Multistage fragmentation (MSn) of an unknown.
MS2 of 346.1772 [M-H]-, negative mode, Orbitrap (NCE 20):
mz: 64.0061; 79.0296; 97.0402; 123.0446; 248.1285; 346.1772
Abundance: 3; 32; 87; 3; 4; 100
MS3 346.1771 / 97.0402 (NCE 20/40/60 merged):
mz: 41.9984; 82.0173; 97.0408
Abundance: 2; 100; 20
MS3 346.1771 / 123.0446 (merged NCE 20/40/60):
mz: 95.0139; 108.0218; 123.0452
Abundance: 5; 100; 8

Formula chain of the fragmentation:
C18H24N3O4-, minus C14H19NO3 gives C4H5N2O-
C18H24N3O4-, minus C11H17N3O2 gives C7H7O2-
Formula: C18H25N3O4
Smiles: CCCCOc1ccc(C(C)NC(=O)c2cc(=O)[nH]n2C)cc1OC
